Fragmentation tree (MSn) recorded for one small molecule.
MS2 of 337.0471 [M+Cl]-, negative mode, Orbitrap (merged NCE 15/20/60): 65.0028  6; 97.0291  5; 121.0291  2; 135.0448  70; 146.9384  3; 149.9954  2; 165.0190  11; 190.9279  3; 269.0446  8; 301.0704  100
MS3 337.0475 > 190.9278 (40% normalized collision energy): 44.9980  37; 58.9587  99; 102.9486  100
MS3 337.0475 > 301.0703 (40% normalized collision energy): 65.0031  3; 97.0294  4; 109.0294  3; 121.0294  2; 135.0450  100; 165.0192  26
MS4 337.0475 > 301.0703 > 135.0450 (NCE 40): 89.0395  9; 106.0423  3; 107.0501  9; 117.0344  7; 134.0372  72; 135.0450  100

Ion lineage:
C16H14ClO6- -(ClH)-> C16H13O6- -(C8H6O4)-> C8H7O2-
Question: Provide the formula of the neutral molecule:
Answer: C16H14O6
Question: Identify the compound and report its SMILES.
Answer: COc1cc(O)c2c(c1)OC(c1cc(O)cc(O)c1)CC2=O
Question: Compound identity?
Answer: Blumeatin
